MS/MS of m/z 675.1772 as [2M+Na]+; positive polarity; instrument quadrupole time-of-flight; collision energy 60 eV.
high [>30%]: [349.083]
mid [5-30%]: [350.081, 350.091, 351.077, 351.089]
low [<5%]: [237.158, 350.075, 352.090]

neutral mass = 326.0934
formula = C17H15ClN4O
smiles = CN(Cc1ccccn1)C(=O)c1cc(-c2ccc(Cl)cc2)n[nH]1
